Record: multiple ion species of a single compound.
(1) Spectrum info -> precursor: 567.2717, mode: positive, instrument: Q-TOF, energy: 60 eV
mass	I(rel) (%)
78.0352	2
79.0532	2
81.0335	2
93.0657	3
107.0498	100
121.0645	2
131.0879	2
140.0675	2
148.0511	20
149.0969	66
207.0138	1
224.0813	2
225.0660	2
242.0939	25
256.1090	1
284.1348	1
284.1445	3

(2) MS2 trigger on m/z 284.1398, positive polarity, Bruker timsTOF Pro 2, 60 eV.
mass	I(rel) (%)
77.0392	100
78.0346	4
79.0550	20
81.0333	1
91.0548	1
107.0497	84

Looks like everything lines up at 283.1322 from 567.2717 as [2M+H]+; 283.1325 from 284.1398 as [M+H]+ neutral.
Q: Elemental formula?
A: C16H17N3O2
Q: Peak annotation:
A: from the [2M+H]+ precursor, 242.0939 C13H12N3O2+; 149.0969 C10H13O+; 148.0511 C7H6N3O+; 107.0498 C7H7O+
Q: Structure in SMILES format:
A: CC(C)Oc1cccc(Cn2nc3ccccn3c2=O)c1
